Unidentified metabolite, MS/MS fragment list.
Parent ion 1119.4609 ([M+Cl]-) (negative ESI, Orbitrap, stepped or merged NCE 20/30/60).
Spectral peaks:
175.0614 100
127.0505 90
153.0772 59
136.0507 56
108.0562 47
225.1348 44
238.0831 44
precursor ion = C51H68ClN14O11S-
fragments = 238.0831 C10H12N3O4-
formula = C51H68N14O11S
np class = Amino acids and Peptides; Oligopeptides
smiles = CSCCC(NC(=O)C(Cc1ccccc1)NC(=O)C(Cc1cnc[nH]1)NC(=O)CNC(=O)C(NC(=O)C(C)NC(=O)C(Cc1c[nH]c2ccccc12)NC(=O)C(CCC(N)=O)NC(=O)C1CCC(=O)N1)C(C)C)C(N)=O
name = litorin
reported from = Litoria aurea
